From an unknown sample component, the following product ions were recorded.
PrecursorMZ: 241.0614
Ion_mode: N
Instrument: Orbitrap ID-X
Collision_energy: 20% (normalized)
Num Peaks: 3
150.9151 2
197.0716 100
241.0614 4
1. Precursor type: [M-H]-
2. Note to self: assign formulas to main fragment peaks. 197.0716 C12H9N2O-
3. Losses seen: CO2 (carbon dioxide) to 197.0716
4. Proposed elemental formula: C13H10N2O3
5. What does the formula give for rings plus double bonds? 10
6. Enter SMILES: Cn1cc(C(=O)O)c(-c2coc3ccccc23)n1
7. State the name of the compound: 3-(1-benzofuran-3-yl)-1-methyl-1H-pyrazole-4-carboxylic acid
